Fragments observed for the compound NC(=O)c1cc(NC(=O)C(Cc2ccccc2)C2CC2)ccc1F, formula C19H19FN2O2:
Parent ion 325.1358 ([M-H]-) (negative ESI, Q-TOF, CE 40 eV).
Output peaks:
110.0416[51] [C6H5FN-]
148.0571[2]
153.0473[100] [C7H6FN2O-]
190.0668[3]
282.1303[13] [C18H17FNO-]
325.1360[15] [C19H18FN2O2-]
CCS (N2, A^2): 182.3
